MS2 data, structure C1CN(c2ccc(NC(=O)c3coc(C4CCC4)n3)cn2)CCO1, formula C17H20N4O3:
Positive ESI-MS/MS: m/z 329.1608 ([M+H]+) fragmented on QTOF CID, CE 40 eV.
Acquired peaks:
96.0445 Th / 30 C5H6NO+
122.0239 Th / 19 C6H4NO2+
124.0759 Th / 5 C7H10NO+
134.0714 Th / 3 C7H8N3+
148.0874 Th / 3 C8H10N3+
150.0553 Th / 15 C8H8NO2+
162.0668 Th / 58 C8H8N3O+
178.0977 Th / 10 C9H12N3O+
179.1053 Th / 10
188.0825 Th / 5 C10H10N3O+
206.0929 Th / 46 C10H12N3O2+
239.0936 Th / 3 C13H11N4O+
247.1185 Th / 3 C12H15N4O2+
255.0870 Th / 3 C13H11N4O2+
257.1038 Th / 40 C13H13N4O2+
283.1188 Th / 7 C15H15N4O2+
285.1337 Th / 2 C15H17N4O2+
299.1142 Th / 4 C15H15N4O3+
301.1298 Th / 100 C15H17N4O3+
329.1608 Th / 13 C17H21N4O3+
